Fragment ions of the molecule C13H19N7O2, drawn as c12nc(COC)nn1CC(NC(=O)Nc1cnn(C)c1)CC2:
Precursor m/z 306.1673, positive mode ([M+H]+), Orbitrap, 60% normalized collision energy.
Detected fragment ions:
s above 30% of base peak at m/z 134.0710.
m 5-30% at m/z 195.0876	152.0816	82.0284	80.0492.
w below 5% at m/z 243.0992	229.0963	189.0771	177.0772	110.0711	106.0649	96.0441	93.0444	55.0540	54.0336	53.0384.
